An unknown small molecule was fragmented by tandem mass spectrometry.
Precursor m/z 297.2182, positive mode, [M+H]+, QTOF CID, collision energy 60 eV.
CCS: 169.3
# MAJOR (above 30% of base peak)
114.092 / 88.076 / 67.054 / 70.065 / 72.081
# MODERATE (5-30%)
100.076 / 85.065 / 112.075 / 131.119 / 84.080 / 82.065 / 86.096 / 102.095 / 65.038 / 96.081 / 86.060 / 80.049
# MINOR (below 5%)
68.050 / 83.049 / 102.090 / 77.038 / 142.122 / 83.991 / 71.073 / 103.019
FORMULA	C16H28N2O3
SMILES	CN1CCOC(CN(CC2CC2)C(=O)C2CCCOC2)C1
NAME	N-(cyclopropylmethyl)-N-[(4-methylmorpholin-2-yl)methyl]oxane-3-carboxamide
